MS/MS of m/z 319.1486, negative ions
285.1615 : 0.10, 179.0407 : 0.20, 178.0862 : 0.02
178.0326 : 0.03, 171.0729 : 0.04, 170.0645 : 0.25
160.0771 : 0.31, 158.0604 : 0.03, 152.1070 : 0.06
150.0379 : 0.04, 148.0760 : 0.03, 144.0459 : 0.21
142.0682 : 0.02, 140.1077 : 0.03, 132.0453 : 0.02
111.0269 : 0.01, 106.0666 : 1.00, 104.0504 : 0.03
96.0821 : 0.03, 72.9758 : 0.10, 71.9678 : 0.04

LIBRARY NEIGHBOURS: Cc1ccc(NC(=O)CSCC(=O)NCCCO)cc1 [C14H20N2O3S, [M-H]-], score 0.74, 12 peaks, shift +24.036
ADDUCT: [M-H]-
NEUTRAL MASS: 320.1558
FORMULA: C17H24N2O2S
SMILES: Cc1ccc(NC(=O)CSCC(=O)NC2CCCC2C)cc1
INSTRUMENT: Bruker timsTOF Pro 2
COLLISION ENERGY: 40 eV
CCS: 178.9
